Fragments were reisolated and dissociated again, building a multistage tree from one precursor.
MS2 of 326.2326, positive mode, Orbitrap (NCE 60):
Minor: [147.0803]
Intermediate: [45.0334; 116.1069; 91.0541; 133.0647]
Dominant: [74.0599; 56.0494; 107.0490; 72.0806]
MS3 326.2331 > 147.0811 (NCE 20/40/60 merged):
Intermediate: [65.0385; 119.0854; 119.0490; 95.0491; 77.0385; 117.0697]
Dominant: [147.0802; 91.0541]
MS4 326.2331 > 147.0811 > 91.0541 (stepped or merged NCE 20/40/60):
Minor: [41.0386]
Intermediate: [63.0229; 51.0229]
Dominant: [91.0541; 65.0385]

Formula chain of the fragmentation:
C18H32NO4+ -(C8H21NO3)-> C10H11O+ -(C3H4O)-> C7H7+
Question: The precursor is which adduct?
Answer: [M+H]+
Question: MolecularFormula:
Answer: C18H31NO4
Question: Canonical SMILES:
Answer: CC(C)NCC(O)COc1ccc(COCCOC(C)C)cc1
Question: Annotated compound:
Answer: Bisoprolol
